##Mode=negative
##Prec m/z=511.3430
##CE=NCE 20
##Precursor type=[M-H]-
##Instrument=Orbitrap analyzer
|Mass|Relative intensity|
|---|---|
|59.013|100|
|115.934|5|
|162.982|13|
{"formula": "C32H48O5", "class": "Triterpenoids", "smiles": "C1CC2(C)C(C(=O)C=C3C4C(C)C(C)CCC4(C)CCC32C)C2(C)CCC(OC(C)=O)C(C)(C(=O)O)C12", "name": "AKBA", "main_family": "Burseraceae"}
